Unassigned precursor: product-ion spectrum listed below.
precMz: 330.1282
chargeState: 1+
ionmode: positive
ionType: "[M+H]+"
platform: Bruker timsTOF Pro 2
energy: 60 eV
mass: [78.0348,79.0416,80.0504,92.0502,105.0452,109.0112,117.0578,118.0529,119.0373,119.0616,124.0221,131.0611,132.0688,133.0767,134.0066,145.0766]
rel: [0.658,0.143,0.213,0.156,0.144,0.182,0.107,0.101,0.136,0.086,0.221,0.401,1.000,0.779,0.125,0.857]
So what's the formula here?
C17H19N3O2S
Report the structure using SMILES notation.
CCS(=O)(=O)c1ccccc1NCCc1cn2ccccc2n1
Identity:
2-(ethanesulfonyl)-N-(2-{imidazo[1,2-a]pyridin-2-yl}ethyl)aniline
